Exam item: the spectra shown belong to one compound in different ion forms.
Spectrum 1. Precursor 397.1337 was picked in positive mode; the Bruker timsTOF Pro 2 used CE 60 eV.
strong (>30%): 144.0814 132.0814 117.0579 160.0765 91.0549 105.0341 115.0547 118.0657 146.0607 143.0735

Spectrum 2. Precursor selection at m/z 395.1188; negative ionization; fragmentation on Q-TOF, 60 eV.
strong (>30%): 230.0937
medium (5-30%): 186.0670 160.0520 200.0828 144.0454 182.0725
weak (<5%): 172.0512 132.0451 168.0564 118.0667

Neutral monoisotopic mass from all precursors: 396.1264 from 397.1337 as [M+H]+, 396.1261 from 395.1188 as [M-H]-.
1. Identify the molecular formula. C20H20N4O3S
2. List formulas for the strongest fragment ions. from the [M-H]- precursor, 144.0454 C9H6NO-; 132.0451 C8H6NO-; 118.0667 C8H8N-
3. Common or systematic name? N-[3-(3-methoxyphenyl)-1,2,4-thiadiazol-5-yl]-2-(morpholin-4-yl)benzamide
4. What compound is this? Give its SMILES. COc1cccc(-c2nsc(NC(=O)c3ccccc3N3CCOCC3)n2)c1
